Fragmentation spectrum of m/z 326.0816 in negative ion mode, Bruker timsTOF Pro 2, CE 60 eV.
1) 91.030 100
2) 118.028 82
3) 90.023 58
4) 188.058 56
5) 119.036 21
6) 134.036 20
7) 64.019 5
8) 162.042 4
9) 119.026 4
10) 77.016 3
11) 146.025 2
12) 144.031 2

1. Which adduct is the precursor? [M-H]-
2. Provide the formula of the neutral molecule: C16H14ClN5O
3. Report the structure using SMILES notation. O=C(NC1CC(c2ccc(Cl)cc2)C1)c1cnc2[nH]nnc2c1
